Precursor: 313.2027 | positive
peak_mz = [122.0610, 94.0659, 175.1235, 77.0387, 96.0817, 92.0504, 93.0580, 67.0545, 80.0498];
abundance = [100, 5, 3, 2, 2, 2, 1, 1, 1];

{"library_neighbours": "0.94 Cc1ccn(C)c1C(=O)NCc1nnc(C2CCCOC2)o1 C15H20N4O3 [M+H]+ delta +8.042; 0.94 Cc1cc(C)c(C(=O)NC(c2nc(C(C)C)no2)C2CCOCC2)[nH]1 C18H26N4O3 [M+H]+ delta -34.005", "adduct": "[M+H]+", "neutral_mass": "312.1950", "formula": "C18H24N4O", "fragments": "175.1235 C11H15N2+, 122.0610 C7H8NO+, 94.0659 C6H8N+", "smiles": "Cc1ccn(C)c1C(=O)NC1CCN(Cc2ccncc2)CC1", "instrument": "Bruker timsTOF Pro 2", "collision_energy": "40 eV", "ccs": "175.7"}
